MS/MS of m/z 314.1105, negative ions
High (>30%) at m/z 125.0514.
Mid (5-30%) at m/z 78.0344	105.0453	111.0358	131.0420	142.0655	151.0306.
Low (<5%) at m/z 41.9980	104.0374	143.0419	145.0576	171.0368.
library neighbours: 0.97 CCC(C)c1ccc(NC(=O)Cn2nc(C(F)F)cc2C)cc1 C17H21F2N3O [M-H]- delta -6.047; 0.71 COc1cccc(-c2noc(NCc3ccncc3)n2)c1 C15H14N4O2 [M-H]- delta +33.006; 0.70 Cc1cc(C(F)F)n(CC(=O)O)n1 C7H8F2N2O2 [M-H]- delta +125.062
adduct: [M-H]-
formula: C17H15F2N3O
precursor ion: C17H14F2N3O-
fragments: 142.0655 C10H8N-, 125.0514 C6H6FN2-, 105.0453 C6H5N2-
smiles: Cc1cc(C(F)F)nn1CC(=O)Nc1cccc2ccccc12
instrument: Orbitrap ID-X
collision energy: NCE 60
